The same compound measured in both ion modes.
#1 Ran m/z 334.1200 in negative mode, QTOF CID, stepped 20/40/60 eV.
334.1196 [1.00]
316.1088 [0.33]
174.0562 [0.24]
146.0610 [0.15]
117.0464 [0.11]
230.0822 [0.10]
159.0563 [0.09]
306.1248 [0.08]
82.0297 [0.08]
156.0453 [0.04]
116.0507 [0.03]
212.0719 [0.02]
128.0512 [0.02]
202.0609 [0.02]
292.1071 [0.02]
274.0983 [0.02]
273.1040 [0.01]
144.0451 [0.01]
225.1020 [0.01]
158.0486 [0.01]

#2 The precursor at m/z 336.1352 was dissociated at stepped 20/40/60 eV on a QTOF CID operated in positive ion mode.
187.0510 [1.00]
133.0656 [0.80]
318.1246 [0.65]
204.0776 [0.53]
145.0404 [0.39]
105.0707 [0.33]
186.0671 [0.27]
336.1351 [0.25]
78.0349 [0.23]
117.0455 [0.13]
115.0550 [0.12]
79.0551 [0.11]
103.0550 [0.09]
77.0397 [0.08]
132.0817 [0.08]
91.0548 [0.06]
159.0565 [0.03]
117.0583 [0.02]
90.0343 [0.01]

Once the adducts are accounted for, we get 335.1273 from 334.1200 as [M-H]-, 335.1279 from 336.1352 as [M+H]+.
1. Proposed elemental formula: C19H17N3O3
2. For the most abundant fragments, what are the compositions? from the [M-H]- precursor, 316.1088 C19H14N3O2-; 174.0562 C10H8NO2-; 159.0563 C9H7N2O-; 146.0610 C9H8NO-; 117.0464 C7H5N2-
3. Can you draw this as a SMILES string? Cc1onc(-c2ccccn2)c1C(=O)NC1c2ccccc2CC1O
